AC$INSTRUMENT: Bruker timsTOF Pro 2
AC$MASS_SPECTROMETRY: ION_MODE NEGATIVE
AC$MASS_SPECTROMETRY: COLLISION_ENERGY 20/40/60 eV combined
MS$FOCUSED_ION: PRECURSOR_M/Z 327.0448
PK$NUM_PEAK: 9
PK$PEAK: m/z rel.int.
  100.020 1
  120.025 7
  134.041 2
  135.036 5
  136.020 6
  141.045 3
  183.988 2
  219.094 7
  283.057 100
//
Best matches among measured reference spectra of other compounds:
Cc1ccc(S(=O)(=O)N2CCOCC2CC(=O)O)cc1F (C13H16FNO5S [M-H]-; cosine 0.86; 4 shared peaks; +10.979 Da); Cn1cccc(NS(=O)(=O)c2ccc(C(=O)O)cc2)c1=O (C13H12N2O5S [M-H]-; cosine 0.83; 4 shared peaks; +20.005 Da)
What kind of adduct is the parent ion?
[M-H]-
Formula:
C13H13FN2O5S
Ion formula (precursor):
C13H12FN2O5S-
Determine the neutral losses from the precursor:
CO2 (carbon dioxide) to 283.057
What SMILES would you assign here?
C(=O)(O)CC1COCCN1S(=O)(=O)c1ccc(C#N)c(F)c1
